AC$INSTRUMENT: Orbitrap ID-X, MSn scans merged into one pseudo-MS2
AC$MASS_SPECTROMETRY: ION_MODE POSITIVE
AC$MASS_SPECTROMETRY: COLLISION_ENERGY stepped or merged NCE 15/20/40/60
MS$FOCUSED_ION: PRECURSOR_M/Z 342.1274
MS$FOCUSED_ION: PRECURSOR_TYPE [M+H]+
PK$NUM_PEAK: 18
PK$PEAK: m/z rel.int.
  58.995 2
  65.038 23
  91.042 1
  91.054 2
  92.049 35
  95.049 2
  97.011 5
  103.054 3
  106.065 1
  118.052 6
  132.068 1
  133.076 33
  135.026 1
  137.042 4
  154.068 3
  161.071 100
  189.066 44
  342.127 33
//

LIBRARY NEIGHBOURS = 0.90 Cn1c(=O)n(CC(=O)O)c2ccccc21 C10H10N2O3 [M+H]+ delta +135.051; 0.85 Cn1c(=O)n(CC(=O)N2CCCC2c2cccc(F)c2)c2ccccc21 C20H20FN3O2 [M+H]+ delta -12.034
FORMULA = C18H19N3O2S
FRAGMENTS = 189.066 C10H9N2O2+; 161.071 C9H9N2O+; 92.049 C6H6N+
SMILES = c1(C2CCCN2C(=O)Cn2c(=O)n(C)c3ccccc32)ccsc1
